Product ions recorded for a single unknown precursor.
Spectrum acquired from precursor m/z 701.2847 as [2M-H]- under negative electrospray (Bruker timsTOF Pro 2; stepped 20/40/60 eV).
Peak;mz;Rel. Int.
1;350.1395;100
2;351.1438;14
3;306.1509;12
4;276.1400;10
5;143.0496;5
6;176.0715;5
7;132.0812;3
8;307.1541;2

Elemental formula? C21H21NO4. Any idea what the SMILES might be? O=C(O)CC1CN(C(=O)C2COCC2c2ccccc2)c2ccccc21.
